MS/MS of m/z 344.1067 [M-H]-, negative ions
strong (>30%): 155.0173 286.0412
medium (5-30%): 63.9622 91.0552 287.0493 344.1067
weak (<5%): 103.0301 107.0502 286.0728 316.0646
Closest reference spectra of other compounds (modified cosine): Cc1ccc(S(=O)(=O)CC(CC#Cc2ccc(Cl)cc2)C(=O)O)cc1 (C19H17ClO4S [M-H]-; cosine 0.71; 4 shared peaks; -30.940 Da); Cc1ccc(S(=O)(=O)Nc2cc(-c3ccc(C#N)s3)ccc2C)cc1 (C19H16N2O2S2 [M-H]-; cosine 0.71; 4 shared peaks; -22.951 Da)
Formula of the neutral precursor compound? C17H19N3O3S
Label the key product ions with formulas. 287.0493 C14H11N2O3S-, 286.0412 C14H10N2O3S-, 155.0173 C7H7O2S-, 91.0552 C7H7-, 63.9622 O2S-
SMILES: Cc1ccc(S(=O)(=O)Nc2ccc3onc(CN(C)C)c3c2)cc1
MS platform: Orbitrap ID-X
Energy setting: NCE 15/20/60 merged
